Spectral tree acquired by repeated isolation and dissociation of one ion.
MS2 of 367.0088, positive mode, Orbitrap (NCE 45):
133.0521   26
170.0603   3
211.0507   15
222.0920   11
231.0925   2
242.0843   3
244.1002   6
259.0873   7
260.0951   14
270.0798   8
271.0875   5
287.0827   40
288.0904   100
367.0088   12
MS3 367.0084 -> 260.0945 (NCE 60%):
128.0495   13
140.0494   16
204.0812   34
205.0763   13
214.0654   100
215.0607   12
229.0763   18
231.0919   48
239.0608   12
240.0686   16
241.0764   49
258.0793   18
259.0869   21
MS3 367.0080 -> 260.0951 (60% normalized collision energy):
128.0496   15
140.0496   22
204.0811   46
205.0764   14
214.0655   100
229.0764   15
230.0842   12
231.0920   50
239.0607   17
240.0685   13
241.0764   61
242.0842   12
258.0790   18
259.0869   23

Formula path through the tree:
C18H12BrN2O2+ -(CBrO)-> C17H12N2O+
C18H12BrN2O2+ -(CBrO)-> C17H12N2O+
- What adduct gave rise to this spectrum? [M+H]+
- Give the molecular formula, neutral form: C18H11BrN2O2
- Compound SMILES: c1cc(Br)cc(-c2cc(-c3ccccc3)c(C#N)c(=O)[nH]2)c1O
- Name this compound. TCS PIM-1 1
